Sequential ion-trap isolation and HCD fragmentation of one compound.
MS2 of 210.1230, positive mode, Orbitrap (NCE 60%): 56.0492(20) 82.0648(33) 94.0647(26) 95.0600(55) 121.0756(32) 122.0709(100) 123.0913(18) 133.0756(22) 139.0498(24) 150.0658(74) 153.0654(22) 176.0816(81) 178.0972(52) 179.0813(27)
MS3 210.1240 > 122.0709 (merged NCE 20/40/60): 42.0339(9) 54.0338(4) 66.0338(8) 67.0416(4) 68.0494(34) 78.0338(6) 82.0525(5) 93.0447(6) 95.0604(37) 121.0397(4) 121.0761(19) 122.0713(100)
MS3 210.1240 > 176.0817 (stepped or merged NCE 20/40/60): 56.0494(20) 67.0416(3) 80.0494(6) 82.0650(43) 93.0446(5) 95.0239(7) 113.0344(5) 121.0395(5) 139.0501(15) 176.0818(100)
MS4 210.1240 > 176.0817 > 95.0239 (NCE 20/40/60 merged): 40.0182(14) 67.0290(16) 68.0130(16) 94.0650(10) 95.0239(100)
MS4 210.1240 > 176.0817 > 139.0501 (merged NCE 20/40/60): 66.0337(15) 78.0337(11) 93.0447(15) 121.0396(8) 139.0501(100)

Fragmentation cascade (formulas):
C10H16N3O2+ -(C4H8O2)-> C6H8N3+
C10H16N3O2+ -(CH6O)-> C9H10N3O+ -(C5H7N)-> C4H3N2O+
Adduct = [M+H]+
Formula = C10H15N3O2
Smiles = COC(=O)c1cnc(C2CCNCC2)[nH]1
